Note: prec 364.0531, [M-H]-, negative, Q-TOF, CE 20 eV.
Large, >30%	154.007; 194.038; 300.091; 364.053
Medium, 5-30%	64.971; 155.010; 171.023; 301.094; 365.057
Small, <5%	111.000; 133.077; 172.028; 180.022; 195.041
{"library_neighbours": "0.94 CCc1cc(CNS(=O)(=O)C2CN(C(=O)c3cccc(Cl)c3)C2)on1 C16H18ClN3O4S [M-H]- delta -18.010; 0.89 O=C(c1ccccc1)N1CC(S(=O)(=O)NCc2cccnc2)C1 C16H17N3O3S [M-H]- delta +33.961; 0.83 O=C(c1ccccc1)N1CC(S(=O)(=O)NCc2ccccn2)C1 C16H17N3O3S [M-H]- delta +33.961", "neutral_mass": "365.0601", "formula": "C16H16ClN3O3S", "fragments": "194.038 C10H9ClNO-, 171.023 C6H7N2O2S-, 154.007 C7H5ClNO-, 64.971 HO2S-", "rdbe": "10", "smiles": "O=C(c1cccc(Cl)c1)N1CC(S(=O)(=O)NCc2cccnc2)C1"}
